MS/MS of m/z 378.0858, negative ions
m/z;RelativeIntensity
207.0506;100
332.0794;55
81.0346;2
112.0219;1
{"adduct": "[M+HCOO]-", "neutral_mass": "333.0871", "candidate_formulas": "C12H14F3N5OS (+1.4 ppm), C14H20FNO3S2 (+2.2 ppm), C12H17F2N5S2 (-5.2 ppm), C13H23Cl2F2NS (-6.1 ppm), C9H18F3N5OS2 (-8.7 ppm); 71 CHNOPSFCl formulas within 10 ppm", "formula": "C12H14F3N5OS", "neutral_losses": "CH2O2 (formic acid from the adduct) to 332.0794", "smiles": "Cc1cnc(CCNC(=O)Nc2cnn(CC(F)(F)F)c2)s1", "instrument": "Bruker timsTOF Pro 2", "collision_energy": "20/40/60 eV combined", "ccs": "186.8"}
